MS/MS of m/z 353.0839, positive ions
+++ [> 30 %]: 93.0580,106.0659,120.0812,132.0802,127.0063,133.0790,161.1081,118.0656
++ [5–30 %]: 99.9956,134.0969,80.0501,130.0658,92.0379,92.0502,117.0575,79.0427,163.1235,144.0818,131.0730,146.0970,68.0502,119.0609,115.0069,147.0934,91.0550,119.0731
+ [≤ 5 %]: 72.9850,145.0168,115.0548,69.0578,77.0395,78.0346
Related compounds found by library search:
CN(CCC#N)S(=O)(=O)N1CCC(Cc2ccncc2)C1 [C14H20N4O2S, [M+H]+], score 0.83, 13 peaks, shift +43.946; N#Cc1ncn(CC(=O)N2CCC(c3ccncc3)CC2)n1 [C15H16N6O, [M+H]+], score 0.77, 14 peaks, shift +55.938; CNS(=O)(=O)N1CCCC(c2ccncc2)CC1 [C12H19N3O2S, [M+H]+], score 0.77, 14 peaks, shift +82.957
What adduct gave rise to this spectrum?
[M+H]+
Which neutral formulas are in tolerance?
C15H23Cl2O3P (+1.2 ppm), C15H17ClN4O2S (+1.6 ppm), C20H13FO5 (+5.5 ppm); 131 CHNOPSFCl formulas within 10 ppm
What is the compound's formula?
C15H17ClN4O2S
Degrees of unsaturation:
9
Notes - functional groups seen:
sulfonamide; pyridine; pyrrolidine; aryl chloride
Candidate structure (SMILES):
Nc1ncc(Cl)cc1S(=O)(=O)N1CCC(Cc2ccncc2)C1
MS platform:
Bruker timsTOF Pro 2
Collision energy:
60 eV
CCS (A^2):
178.3
